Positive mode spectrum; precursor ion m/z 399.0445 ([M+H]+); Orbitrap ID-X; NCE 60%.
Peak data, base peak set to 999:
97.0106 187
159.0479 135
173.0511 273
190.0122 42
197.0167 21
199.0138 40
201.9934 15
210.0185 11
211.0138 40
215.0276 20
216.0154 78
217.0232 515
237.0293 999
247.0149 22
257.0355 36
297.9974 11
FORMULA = C17H13F3N2O2S2
RDBE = 11
SMILES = O=C(Cc1cccs1)OC1CN(c2nc3c(C(F)(F)F)cccc3s2)C1
